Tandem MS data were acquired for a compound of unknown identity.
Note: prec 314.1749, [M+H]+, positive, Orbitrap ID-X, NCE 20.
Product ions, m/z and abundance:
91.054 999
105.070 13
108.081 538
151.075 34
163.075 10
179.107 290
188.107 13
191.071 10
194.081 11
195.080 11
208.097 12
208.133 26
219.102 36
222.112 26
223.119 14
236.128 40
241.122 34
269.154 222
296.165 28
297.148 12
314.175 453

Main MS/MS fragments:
236.128 C13H18NO3+, 219.102 C13H15O3+, 179.107 C11H15O2+, 151.075 C9H11O2+, 108.081 C7H10N+, 91.054 C7H7+
List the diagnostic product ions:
91.054 = benzyl/tropylium
Formula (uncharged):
C19H23NO3
Rings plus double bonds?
9
Elucidated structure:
CCOc1ccc(CC(=O)NCc2ccccc2)cc1OCC
